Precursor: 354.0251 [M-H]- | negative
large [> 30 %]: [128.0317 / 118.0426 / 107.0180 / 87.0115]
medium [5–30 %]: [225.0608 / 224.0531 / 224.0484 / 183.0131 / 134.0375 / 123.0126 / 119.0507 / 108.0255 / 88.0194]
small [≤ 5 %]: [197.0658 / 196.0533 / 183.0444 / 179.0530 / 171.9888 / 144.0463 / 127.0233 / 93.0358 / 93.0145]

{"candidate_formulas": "C15H11F2NO5S (-0.6 ppm), C10H14F5NO3S2 (-3.2 ppm), C11H14ClNO10 (+4.9 ppm), C11H2F5N9 (-8.3 ppm), C18H7F2NO5 (+8.9 ppm); 133 CHNOPSFCl formulas within 10 ppm", "formula": "C15H11F2NO5S", "fragments": "128.0317 C6H4F2N-, 118.0426 C8H6O-, 108.0255 C6H3FN-", "rdbe": "10", "smiles": "c1(C(=O)O)cc(NS(=O)(=O)c2ccc3c(c2)CCO3)c(F)cc1F", "name": "5-(2,3-dihydro-1-benzofuran-5-sulfonamido)-2,4-difluorobenzoic acid", "instrument": "Bruker timsTOF Pro 2", "collision_energy": "60 eV", "ccs": "174.7"}
